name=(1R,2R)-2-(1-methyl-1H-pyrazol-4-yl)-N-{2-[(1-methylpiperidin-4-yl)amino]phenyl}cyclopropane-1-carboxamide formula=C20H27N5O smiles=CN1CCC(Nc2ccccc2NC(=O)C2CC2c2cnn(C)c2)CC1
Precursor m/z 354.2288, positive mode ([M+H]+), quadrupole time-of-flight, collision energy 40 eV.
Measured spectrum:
strong (>30%): 98.097 [C6H12N+]
medium (5-30%): 70.066 [C4H8N+] 121.077 [C7H9N2+] 149.072 [C8H9N2O+]
weak (<5%): 96.082 [C6H10N+]
Collision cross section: 190.9
